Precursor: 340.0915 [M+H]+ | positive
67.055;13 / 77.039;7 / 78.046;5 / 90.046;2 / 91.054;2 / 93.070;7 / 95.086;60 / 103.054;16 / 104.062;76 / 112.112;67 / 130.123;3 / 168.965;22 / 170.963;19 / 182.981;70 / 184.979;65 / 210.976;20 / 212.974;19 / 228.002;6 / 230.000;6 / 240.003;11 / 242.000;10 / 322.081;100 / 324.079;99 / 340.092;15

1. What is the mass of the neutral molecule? 339.0834
2. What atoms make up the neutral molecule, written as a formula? C16H22BrNO2
3. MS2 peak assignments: 322.081 C16H21BrNO+; 210.976 C9H8BrO+; 182.981 C8H8Br+; 168.965 C7H6Br+; 112.112 C7H14N+; 104.062 C8H8+; 103.054 C8H7+; 95.086 C7H11+
4. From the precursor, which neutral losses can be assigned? H2O (water) to 322.081
5. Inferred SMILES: O=C(CCc1ccccc1Br)NCC1CCCC(O)C1
6. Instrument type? Bruker timsTOF Pro 2
7. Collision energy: 20/40/60 eV combined
8. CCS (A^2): 167.3
